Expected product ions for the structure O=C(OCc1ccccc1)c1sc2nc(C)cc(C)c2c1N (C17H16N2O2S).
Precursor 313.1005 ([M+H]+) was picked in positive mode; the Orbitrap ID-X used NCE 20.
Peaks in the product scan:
tall: 313.101. medium: 205.043. short: 178.056.
